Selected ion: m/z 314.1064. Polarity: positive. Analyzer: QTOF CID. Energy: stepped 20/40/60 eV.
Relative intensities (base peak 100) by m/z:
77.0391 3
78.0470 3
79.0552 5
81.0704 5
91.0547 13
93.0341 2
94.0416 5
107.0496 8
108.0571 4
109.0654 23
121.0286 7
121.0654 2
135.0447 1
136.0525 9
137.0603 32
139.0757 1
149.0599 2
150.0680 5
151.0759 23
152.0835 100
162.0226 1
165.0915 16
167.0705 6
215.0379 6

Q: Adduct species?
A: [M+H]+
Q: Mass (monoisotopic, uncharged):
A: 313.0984
Q: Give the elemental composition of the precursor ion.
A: C14H20NO5S+
Q: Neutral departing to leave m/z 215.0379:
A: C5H9NO
Q: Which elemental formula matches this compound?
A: C14H19NO5S
Q: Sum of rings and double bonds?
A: 6
Q: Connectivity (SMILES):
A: COc1cc(C)c(S(=O)(=O)CC(=O)NC2CC2)cc1OC
